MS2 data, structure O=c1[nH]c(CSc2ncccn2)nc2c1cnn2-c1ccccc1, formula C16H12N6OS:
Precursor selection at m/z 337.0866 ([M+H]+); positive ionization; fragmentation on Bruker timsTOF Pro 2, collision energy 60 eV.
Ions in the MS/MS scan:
[77.039]=47;[89.039]=20;[102.035]=17;[104.050]=19;[114.034]=17;[116.050]=100;[119.061]=20;[129.046]=24;[131.061]=37;[141.045]=50;[143.061]=55;[144.049]=63;[156.057]=48;[158.072]=27;[168.056]=22;[170.071]=26;[184.051]=58;[186.067]=53;[196.052]=39;[198.067]=45
Ion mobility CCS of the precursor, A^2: 169.4
